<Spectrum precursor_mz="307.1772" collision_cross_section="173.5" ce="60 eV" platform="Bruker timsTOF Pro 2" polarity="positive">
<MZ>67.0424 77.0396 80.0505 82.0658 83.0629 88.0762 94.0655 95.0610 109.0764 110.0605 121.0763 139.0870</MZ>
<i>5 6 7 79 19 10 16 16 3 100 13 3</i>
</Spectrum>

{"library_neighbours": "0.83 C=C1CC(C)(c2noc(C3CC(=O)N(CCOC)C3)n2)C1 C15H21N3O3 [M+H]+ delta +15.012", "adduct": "[M+H]+", "formula": "C15H22N4O3", "precursor_ion": "C15H23N4O3+", "fragments": "121.0763 C7H9N2+, 110.0605 C6H8NO+, 95.0610 C5H7N2+, 94.0655 C6H8N+, 88.0762 C4H10NO+, 82.0658 C5H8N+, 80.0505 C5H6N+, 67.0424 C4H5N+", "smiles": "COCCN1CC(C(=O)N2CC(n3cc(C)cn3)C2)CC1=O"}
